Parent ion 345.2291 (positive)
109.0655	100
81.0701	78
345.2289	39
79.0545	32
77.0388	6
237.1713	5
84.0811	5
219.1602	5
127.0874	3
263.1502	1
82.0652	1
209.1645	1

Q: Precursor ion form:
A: [M+H]+
Q: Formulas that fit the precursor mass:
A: C19H28N4O2 (+1.7 ppm), C14H29ClN8 (+4.2 ppm), C16H32N4O2S (-8.1 ppm); 24 CHNOPSFCl formulas within 10 ppm
Q: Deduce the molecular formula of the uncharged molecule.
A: C19H28N4O2
Q: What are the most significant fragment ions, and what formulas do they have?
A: 109.0655 C7H9O+, 81.0701 C6H9+, 79.0545 C6H7+
Q: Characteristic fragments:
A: 84.0811 = tetrahydropyridinium (piperidine type)
Q: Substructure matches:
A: amide, piperidine, pyrazole
Q: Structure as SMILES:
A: O=C(Cc1cnn(CC)c1)NC1CCN(C(=O)C23CCCC2C3)CC1
Q: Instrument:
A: Bruker timsTOF Pro 2
Q: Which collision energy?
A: 20/40/60 eV combined
Q: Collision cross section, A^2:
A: 189.2
